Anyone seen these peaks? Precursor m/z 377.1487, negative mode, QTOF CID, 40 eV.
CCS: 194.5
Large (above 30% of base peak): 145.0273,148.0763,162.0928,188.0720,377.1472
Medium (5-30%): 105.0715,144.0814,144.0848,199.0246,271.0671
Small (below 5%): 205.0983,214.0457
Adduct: [M-H]-
Formula: C20H21F3N2O2
Smiles: Cc1cc(C)cc(C(=O)NCC(=O)NC(C)c2cccc(C(F)(F)F)c2)c1
